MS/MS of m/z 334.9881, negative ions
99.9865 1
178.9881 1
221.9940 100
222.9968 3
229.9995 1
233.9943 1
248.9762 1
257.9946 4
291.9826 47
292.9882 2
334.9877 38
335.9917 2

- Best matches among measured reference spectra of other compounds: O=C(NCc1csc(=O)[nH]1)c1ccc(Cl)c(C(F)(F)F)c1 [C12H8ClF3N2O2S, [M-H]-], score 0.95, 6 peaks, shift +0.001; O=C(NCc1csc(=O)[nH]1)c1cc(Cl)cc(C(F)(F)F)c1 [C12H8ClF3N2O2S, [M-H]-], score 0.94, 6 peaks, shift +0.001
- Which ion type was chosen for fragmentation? [M-H]-
- MONOISOTOPIC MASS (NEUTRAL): 335.9947
- Assigned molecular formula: C12H8ClF3N2O2S
- What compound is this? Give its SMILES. O=C(NCc1csc(=O)[nH]1)c1ccc(Cl)cc1C(F)(F)F
- Compound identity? 4-chloro-N-[(2-oxo-2,3-dihydro-1,3-thiazol-4-yl)methyl]-2-(trifluoromethyl)benzamide
- Which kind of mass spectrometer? Bruker timsTOF Pro 2
- Which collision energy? 20 eV
- Collision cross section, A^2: 169.8
